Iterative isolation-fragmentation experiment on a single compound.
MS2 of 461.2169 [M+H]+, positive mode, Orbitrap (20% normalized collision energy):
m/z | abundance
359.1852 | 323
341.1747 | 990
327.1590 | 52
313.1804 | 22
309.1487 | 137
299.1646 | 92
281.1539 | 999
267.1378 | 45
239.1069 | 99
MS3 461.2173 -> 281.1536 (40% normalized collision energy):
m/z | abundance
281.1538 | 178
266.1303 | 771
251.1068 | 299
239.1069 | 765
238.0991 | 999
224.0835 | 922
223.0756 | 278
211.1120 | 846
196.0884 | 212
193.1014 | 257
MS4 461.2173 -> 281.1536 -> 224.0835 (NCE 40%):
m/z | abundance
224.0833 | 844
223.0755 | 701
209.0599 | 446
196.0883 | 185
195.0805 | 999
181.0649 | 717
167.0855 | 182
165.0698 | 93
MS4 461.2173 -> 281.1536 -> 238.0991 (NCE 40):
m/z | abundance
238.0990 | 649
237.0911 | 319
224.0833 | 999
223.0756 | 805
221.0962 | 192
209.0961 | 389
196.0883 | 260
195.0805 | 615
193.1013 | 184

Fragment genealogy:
C25H33O8+ -(C6H12O6)-> C19H21O2+ -(C4H9)-> C15H12O2+
C25H33O8+ -(C6H12O6)-> C19H21O2+ -(C3H7)-> C16H14O2+
{"formula": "C25H32O8", "class": "Lipids and lipid-like molecules > Prenol lipids > Diterpenoids", "smiles": "COC(=O)C1(C)CCC(OC(C)=O)C2(C)c3c(O)cc(C(C)C)cc3C(=O)C(OC(C)=O)C12"}
